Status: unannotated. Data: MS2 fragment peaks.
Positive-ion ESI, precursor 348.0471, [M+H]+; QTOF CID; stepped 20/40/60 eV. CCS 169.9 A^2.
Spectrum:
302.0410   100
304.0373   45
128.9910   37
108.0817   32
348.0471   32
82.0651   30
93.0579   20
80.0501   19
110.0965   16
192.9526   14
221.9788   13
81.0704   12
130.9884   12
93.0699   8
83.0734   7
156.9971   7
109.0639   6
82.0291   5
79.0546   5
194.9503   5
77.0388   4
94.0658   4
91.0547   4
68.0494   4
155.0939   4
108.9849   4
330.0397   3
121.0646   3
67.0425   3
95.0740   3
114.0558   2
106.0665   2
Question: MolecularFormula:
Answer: C14H15ClFNO4S
Question: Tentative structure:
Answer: c1c(F)ccc(Cl)c1S(=O)(=O)N1CCC2(CC1)CC2C(=O)O
Question: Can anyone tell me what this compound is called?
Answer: 6-(2-chloro-5-fluorobenzenesulfonyl)-6-azaspiro[2.5]octane-1-carboxylic acid
